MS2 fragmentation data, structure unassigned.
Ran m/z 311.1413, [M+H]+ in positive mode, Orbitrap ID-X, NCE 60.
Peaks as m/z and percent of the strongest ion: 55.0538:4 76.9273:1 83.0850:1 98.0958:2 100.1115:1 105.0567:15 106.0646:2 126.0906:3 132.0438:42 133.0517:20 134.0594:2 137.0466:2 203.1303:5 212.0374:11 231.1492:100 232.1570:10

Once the [M+H]+ adduct is accounted for, M = 311.1413 - 1.0073 = 310.1340 Da.
Filtering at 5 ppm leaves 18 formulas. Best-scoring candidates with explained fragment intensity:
C9H23N6O2PS -0.2 ppm, 75%
C15H22N2O3S -3.5 ppm, 99%
C15H19FN2O4 +3.7 ppm, 95%
Fragment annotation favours C15H22N2O3S, with a -3.5 ppm error and RDBE of 6.
Formulas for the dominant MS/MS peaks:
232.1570 C14H20N2O+, loss of CH3O2S
231.1492 C14H19N2O+, loss of CH4O2S
212.0374 C9H10NO3S+, loss of C6H13N
203.1303 C13H17NO+, loss of C2H6NO2S
133.0517 C8H7NO+, loss of C7H16NO2S
132.0438 C8H6NO+, loss of C7H17NO2S
105.0567 C7H7N+, loss of C8H16NO3S
Structural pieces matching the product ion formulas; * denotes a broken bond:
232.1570 *N(C)c1ccc(C(=O)N2CCCCCC2)cc1
231.1492 *N(C)c1ccc(C(=O)N2CCCCCC2)cc1
212.0374 *C(=O)c1ccc(N(C)S(C)(=O)=O)cc1
203.1303 *c1ccc(C(=O)N2CCCCCC2)cc1
Pretty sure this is N-[4-(1-azepanylcarbonyl)phenyl]-N-methylmethanesulfonamide, C15H22N2O3S, SMILES CN(c1ccc(C(=O)N2CCCCCC2)cc1)S(C)(=O)=O.
